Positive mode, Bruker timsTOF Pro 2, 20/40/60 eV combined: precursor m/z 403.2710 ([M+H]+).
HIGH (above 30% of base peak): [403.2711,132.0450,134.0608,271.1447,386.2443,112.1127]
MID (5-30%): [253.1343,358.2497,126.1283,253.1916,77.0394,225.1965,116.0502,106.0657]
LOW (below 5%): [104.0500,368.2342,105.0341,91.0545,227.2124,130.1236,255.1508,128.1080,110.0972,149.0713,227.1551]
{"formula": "C22H34N4O3", "smiles": "CC1CN(CCC2CCN(C(=O)CNc3ccccc3C(N)=O)CC2)CC(C)O1"}
